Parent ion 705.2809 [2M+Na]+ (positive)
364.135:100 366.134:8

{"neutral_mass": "341.1449", "formula": "C20H23NO2S", "fragments": "364.135 C20H23NNaO2S+", "rdbe": "10", "instrument": "Bruker timsTOF Pro 2", "collision_energy": "stepped 20/40/60 eV", "ccs": "264.5"}
